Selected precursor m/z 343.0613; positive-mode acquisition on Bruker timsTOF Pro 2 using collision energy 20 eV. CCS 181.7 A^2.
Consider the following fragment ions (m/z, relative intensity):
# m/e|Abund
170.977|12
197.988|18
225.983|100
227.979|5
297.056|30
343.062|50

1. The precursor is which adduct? [M+H]+
2. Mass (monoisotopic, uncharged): 342.0538
3. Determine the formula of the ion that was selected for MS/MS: C15H17Cl2N2O3+
4. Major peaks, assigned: 297.056 C14H15Cl2N2O+, 225.983 C10H6Cl2NO+, 197.988 C9H6Cl2N+
5. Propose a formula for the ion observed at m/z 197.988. C9H6Cl2N+
6. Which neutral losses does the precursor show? CH2O2 (formic acid (or H2O + CO)) to 297.056
7. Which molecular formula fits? C15H16Cl2N2O3
8. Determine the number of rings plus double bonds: 8
9. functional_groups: carboxylic acid, tertiary amine, benzene ring, aryl chloride
10. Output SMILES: c1(Cl)cc(Cl)cc(-c2nc(CN(CCC)CC(=O)O)co2)c1
